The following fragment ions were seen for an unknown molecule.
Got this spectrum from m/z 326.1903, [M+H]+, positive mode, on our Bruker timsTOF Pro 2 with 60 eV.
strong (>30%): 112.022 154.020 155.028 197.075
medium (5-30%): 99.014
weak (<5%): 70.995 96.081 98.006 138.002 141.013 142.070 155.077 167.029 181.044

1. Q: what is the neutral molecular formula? C16H27N3O2S
2. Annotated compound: 4-(hydroxymethyl)-4-methyl-N-{[2-(2-methylpropyl)-1,3-thiazol-5-yl]methyl}piperidine-1-carboxamide
3. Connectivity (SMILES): CC(C)Cc1ncc(CNC(=O)N2CCC(C)(CO)CC2)s1
